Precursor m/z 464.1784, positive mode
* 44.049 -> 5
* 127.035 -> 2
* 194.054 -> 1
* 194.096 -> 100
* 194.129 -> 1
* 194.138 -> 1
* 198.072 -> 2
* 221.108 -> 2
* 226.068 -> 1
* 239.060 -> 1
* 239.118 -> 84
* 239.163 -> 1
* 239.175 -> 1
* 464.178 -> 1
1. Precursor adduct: [M+H]+
2. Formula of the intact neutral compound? C26H23F2N3O3
3. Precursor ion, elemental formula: C26H24F2N3O3+
4. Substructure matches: amide; lactam; benzene ring; aryl fluoride
5. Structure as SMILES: CC(NC(=O)Cc1cc(F)cc(F)c1)C(=O)NC1C(=O)N(C)c2ccccc2-c2ccccc21
6. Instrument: Orbitrap ID-X
7. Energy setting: stepped or merged NCE 15/20/60
